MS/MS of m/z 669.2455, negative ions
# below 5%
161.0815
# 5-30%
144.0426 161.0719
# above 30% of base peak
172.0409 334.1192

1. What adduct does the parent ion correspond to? [2M-H]-
2. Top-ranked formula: C19H17N3O3
3. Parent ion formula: C38H33N6O6-
4. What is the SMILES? NC(=O)C1Cc2ccccc2N1C(=O)Cc1ccc2c(c1)NC(=O)C2
5. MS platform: Bruker timsTOF Pro 2
6. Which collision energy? 20/40/60 eV combined
